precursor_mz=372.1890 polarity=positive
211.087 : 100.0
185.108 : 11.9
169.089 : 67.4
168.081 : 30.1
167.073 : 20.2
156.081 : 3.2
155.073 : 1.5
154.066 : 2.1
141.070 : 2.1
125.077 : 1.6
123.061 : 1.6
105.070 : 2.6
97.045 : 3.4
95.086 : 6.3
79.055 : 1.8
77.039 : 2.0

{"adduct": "[M+H]+", "formula": "C21H23F2N3O", "precursor_ion": "C21H24F2N3O+", "diagnostic_ions": "77.039 = phenyl", "smiles": "O=C(NCc1cccc(-c2cccnc2)c1)NC1CCC2(CC1)CC2(F)F", "instrument": "Bruker timsTOF Pro 2", "collision_energy": "60 eV", "ccs": "194.9"}
